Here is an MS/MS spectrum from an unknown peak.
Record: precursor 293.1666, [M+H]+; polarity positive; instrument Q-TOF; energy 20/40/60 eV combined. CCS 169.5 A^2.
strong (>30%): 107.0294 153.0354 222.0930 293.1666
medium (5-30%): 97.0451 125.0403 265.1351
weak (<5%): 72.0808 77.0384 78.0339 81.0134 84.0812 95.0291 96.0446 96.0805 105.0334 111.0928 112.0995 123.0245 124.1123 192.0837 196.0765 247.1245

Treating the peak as [M+H]+ leaves a neutral of 293.1666 - 1.0073 = 292.1593 Da.
10 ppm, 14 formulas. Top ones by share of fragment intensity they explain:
C9H21FN8S -0.2 ppm, 48%
C16H21FN2O2 +2.1 ppm, 59%
C9H18F2N8O +7.4 ppm, 13%
Highest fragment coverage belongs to C16H21FN2O2, which deviates by +2.1 ppm and has RDBE 7.
Annotated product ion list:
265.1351 C14H18FN2O2+, loss of ethylene (C2H4)
222.0930 C12H13FNO2+, loss of pyrrolidine (C4H9N)
153.0354 C8H6FO2+, loss of C8H16N2
107.0294 C7H4F+, loss of C9H18N2O2
97.0451 C6H6F+, loss of C10H16N2O2
Bond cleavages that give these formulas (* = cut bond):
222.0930 *C1CCN(C(=O)c2ccc(CO)c(F)c2)C1
153.0354 *C(=O)c1ccc(CO)c(F)c1
107.0294 *Cc1ccc(*)cc1F
97.0451 *c1ccc(*)c(F)c1
Formula C16H21FN2O2 - structure O=C(c1ccc(CO)c(F)c1)N1CCC(N2CCCC2)C1.
